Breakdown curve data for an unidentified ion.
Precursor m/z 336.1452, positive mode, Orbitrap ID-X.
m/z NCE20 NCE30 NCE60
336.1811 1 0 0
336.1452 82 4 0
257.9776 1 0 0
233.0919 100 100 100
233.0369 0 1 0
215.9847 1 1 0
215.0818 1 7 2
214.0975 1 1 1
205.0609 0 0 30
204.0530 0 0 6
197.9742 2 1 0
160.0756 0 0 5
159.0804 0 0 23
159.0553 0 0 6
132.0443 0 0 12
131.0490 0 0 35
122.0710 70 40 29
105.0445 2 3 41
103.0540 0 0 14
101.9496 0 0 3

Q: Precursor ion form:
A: [M+H]+
Q: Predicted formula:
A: C18H17N5O2
Q: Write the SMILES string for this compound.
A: CCOc1cccc(-c2cc(C(=O)NN=Cc3cccnc3)[nH]n2)c1
